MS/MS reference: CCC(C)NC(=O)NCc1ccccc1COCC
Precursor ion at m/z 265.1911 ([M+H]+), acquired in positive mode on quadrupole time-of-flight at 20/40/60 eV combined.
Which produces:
high (>30%): m/z 120.081 [C8H10N+]
mid (5-30%): m/z 77.039 [C6H5+], 91.054 [C7H7+], 93.070 [C7H9+], 105.070 [C8H9+], 219.150 [C13H19N2O+]
low (<5%): m/z 163.087 [C9H11N2O+], 166.123 [C10H16NO+]
CCS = 162.2
